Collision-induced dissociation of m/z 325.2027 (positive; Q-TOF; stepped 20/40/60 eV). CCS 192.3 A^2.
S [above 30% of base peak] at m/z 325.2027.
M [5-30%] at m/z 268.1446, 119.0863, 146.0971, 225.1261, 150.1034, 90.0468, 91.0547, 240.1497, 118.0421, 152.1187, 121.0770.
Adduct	[M+H]+
Formula	C19H24N4O
Smiles	CCc1nc(C)cc(N(C)Cc2ccc(C(=O)NC3CC3)cc2)n1
